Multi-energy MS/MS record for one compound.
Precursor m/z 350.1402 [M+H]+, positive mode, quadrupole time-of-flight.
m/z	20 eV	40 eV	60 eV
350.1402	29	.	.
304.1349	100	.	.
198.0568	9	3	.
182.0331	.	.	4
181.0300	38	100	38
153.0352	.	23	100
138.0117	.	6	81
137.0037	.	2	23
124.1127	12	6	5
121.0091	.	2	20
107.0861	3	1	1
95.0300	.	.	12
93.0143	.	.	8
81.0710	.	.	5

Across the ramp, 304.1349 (C17H19FNO3+) is the base peak at the low end and 153.0352 (C8H6FO2+) at the high end.
Fragments: 304.1349 C17H19FNO3+; 181.0300 C9H6FO3+; 153.0352 C8H6FO2+; 138.0117 C7H3FO2+; 137.0037 C7H2FO2+; 124.1127 C8H14N+; 121.0091 C7H2FO+; 95.0300 C6H4F+
Formula: C18H20FNO5
Smiles: O=C(c1cc(F)cc(C(=O)OC)c1)N1C(C(=O)O)CC2CCCCC21
